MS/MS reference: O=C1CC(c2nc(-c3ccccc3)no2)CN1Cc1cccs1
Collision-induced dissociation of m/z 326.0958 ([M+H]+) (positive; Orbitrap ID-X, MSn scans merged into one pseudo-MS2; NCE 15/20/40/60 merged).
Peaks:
**BIG PEAKS, >30%** 53.039 97.011 242.092
**MID-SIZE PEAKS, 5-30%** 44.979 67.018 77.038 96.044 119.060 124.039 185.071 213.066
**SMALL PEAKS, <5%** 68.049 68.979 131.060 142.065 144.044 157.076 199.086 214.097
